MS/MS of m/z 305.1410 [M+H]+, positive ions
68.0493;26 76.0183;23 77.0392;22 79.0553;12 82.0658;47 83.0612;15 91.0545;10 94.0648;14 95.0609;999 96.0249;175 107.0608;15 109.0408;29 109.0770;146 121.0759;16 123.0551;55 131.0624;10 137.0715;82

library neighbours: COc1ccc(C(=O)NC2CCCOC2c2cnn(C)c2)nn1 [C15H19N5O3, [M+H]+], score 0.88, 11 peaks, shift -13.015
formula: C15H17FN4O2
smiles: Cn1cc(C2OCCCC2NC(=O)c2ccc(F)cn2)cn1
instrument: Bruker timsTOF Pro 2
collision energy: 60 eV
ccs: 171.1
